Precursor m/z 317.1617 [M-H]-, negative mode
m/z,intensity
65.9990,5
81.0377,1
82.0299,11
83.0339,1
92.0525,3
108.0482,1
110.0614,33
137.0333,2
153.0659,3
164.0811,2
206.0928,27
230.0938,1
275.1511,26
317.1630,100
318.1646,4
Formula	C16H22N4O3
Fragments	275.1511 C14H19N4O2-, 206.0928 C10H12N3O2-, 110.0614 C6H8NO-
Rdbe	8
Smiles	CCc1noc(C)c1C(=O)NC1CCC(Cc2nnc(C)o2)C1
Name	3-ethyl-5-methyl-N-[(1S,3R)-3-[(5-methyl-1,3,4-oxadiazol-2-yl)methyl]cyclopentyl]-1,2-oxazole-4-carboxamide
Instrument	Bruker timsTOF Pro 2
Collision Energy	20/40/60 eV combined
Ccs	179.7
